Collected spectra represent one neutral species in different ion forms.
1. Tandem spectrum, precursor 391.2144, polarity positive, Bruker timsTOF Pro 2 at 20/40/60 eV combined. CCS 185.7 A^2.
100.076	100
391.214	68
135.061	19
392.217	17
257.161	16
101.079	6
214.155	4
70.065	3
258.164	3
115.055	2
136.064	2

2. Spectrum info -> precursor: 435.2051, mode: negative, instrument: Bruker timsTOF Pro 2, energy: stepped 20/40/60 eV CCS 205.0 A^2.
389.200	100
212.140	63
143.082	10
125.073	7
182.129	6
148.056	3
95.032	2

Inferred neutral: 390.2071 from 391.2144 as [M+H]+; 390.2069 from 435.2051 as [M+HCOO]-
Top-ranked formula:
C20H27FN4O3
Main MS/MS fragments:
from the [M+H]+ precursor, 257.161 C11H21N4O3+; 214.155 C10H20N3O2+; 135.061 C9H8F+; 100.076 C5H10NO+; 70.065 C4H8N+
Putative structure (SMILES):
O=C(CN1CCOCC1)N1CCN(C(=O)NC2CCc3c(F)cccc32)CC1
Can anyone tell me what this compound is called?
N-(4-fluoro-2,3-dihydro-1H-inden-1-yl)-4-[2-(morpholin-4-yl)acetyl]piperazine-1-carboxamide
